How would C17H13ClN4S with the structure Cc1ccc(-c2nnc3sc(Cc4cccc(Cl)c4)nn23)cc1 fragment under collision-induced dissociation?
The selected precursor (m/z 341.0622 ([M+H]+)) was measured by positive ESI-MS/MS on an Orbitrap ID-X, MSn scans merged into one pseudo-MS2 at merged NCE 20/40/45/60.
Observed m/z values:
**strong** 341.062 [C17H14ClN4S+] 125.015 [C7H6Cl+]
**medium** 168.987 134.018 118.065 98.999 90.046 [C7H6+] 89.038 [C7H5+] 72.984 63.023
**weak** 91.054 [C7H7+] 65.038
